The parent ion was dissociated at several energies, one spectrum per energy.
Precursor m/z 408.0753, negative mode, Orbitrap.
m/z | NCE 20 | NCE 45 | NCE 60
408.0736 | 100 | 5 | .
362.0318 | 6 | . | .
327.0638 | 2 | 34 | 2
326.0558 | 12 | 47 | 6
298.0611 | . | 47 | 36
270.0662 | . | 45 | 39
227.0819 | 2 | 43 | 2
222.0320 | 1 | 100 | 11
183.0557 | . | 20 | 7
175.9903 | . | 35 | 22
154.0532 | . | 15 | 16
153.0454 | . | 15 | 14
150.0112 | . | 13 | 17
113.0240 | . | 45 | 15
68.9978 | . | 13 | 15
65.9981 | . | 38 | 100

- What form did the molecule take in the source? [M-H]-
- Empirical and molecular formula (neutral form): C21H16ClN3O4
- Enter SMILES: CCOC(=O)c1c(Nc2ccccc2Cl)oc(C=C2C=Nc3ncccc32)c1O
- Give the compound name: Cdc7-IN-1
